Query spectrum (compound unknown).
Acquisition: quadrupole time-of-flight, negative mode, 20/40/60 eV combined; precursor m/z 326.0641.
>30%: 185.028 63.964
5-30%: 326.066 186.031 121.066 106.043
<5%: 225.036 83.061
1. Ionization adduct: [M-H]-
2. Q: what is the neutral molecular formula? C13H17N3O3S2
3. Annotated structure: s1c(NCCC)nnc1S(=O)(=O)Cc1cccc(OC)c1
